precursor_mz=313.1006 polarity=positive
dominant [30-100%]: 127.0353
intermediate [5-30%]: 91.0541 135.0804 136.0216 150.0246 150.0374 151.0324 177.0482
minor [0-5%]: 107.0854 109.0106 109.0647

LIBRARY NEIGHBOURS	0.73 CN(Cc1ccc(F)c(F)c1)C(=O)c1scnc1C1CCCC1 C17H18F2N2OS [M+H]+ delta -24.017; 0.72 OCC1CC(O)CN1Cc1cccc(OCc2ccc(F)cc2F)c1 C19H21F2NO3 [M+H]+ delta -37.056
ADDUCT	[M+H]+
CANDIDATE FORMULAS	C8H18FN6O2PS (-0.1 ppm), C17H16N2O2S (+0.2 ppm), C14H14F2N2O4 (+3.7 ppm); 26 CHNOPSFCl formulas within 5 ppm
FORMULA	C17H16N2O2S
FRAGMENTS	177.0482 C9H9N2S+; 150.0246 C7H6N2S+; 91.0541 C7H7+
SMILES	Cc1ccccc1OC(C)C(=O)Nc1nc2ccccc2s1
INSTRUMENT	Orbitrap ID-X
COLLISION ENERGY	NCE 60
